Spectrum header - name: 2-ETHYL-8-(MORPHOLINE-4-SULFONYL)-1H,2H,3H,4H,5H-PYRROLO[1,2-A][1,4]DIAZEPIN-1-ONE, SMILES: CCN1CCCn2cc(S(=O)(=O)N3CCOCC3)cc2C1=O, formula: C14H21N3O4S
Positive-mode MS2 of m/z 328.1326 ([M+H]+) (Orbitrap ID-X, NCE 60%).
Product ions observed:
- Strong (over 30%): 193.097
- Medium (5 to 30%): 56.049 [C3H6N+] / 84.080 [C5H10N+] / 86.060 [C4H8NO+] / 106.065 [C7H8N+] / 135.068 [C8H9NO+] / 165.066 / 241.065 [C10H13N2O3S+]
